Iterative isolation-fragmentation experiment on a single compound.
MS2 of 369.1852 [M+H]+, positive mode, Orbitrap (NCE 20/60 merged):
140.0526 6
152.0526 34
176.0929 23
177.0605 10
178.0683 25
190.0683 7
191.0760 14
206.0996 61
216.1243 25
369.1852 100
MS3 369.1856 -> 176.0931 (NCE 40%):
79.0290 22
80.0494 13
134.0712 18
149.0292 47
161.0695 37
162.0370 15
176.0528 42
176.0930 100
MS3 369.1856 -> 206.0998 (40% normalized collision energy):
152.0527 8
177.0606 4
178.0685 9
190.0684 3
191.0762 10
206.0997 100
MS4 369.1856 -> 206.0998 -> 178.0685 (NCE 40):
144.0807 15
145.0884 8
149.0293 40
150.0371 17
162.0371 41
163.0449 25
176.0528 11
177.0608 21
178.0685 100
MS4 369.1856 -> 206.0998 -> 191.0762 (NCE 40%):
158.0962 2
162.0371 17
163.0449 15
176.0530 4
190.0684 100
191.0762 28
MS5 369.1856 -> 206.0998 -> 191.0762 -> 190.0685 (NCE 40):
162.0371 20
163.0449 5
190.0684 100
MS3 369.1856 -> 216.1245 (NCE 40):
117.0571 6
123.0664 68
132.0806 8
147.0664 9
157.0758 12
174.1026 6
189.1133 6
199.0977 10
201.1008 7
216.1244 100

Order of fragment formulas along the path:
C19H25N6S+ -(C11H15NS)-> C8H10N5+
C19H25N6S+ -(C7H9N5)-> C12H16NS+ -(C2H4)-> C10H12NS+
C19H25N6S+ -(C7H9N5)-> C12H16NS+ -(CH3)-> C11H13NS+ -(H)-> C11H12NS+
C19H25N6S+ -(C8H11NS)-> C11H14N5+
Formula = C19H24N6S
Smiles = CCc1cc(N2CCCC(c3nc4c(s3)CCCC4)C2)n2ncnc2n1
